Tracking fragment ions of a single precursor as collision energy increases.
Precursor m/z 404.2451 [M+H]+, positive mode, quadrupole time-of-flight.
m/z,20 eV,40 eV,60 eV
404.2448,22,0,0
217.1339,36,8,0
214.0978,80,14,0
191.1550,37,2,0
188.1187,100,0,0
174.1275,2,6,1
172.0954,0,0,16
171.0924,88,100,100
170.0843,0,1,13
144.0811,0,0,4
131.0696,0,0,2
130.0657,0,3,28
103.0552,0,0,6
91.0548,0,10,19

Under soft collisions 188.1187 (C11H14N3+) leads; under hard collisions 171.0924 (C11H11N2+) leads.
{"formula": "C24H29N5O", "smiles": "Cn1ccnc1C(NC(=O)NC1CCN(Cc2ccccc2)CC1)c1ccccc1"}
